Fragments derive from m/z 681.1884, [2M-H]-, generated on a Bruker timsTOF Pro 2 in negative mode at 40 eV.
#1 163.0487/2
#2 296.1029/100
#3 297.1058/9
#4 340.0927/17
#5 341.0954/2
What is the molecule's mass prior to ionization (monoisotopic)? 341.0987
Which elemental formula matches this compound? C15H14F3N3O3
Ring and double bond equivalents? 9
Q: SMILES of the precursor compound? Cc1cn(CC(=O)Nc2cccc(CC(=O)O)c2)nc1C(F)(F)F
